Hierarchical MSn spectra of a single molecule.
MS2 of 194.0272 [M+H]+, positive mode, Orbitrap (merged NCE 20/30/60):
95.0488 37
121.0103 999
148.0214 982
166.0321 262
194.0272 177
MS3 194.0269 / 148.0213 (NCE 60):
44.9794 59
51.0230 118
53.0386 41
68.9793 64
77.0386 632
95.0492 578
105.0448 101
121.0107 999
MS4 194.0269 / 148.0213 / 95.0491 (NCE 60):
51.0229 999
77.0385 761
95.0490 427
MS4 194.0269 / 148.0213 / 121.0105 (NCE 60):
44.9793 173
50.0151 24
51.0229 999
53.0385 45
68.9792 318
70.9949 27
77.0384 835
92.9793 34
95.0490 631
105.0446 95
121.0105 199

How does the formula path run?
C9H8NO2S+, minus CH2O2 gives C8H6NS+, minus CHN gives C7H5S+
Formula	C9H7NO2S
Smiles	O=C(O)Cc1nsc2ccccc12
Name	1,2-Benzisothiazole-3-acetic acid
